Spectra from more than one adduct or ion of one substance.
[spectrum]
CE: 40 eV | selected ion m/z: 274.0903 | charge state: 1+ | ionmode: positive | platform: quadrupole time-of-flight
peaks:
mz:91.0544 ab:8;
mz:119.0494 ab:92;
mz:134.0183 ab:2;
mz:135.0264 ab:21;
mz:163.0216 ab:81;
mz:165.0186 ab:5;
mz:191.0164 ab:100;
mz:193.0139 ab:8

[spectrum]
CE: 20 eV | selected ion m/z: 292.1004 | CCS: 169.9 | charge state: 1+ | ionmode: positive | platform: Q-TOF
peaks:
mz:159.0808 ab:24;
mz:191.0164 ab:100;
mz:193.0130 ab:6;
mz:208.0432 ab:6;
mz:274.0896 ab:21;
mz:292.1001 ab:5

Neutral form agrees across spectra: 291.0936 from 274.0903 as [M+H-H2O]+, 291.0931 from 292.1004 as [M+H]+.
Proposed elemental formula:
C15H17NO3S
Fragmentation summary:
from the [M+H-H2O]+ precursor, 191.0164 C10H7O2S+, 163.0216 C9H7OS+, 135.0264 C8H7S+
Predicted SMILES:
Cc1ccc(-c2ccc(C(=O)NCC3(CO)CC3)s2)o1
